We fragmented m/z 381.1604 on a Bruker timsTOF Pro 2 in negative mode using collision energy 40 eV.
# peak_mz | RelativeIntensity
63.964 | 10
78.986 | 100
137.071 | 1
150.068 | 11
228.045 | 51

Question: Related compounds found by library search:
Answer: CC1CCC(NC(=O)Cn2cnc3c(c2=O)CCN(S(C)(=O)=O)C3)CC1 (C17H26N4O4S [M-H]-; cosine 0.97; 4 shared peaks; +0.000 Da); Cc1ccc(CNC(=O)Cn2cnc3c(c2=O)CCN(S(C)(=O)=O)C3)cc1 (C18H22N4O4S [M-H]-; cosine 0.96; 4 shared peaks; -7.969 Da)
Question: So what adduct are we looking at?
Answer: [M-H]-
Question: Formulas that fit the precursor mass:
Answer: C17H26N4O4S (+0.5 ppm), C12H21F3N8O3 (-3.1 ppm), C10H20F6N8O (+3.3 ppm), C13H25F2N6O3P (-4.5 ppm), C23H27O3P (-5.5 ppm); 90 CHNOPSFCl formulas within 10 ppm
Question: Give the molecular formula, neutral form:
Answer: C17H26N4O4S
Question: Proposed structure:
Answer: CC1CCCCC1NC(=O)Cn1cnc2c(c1=O)CCN(S(C)(=O)=O)C2
Question: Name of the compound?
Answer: 2-{7-methanesulfonyl-4-oxo-3H,4H,5H,6H,7H,8H-pyrido[3,4-d]pyrimidin-3-yl}-N-(2-methylcyclohexyl)acetamide
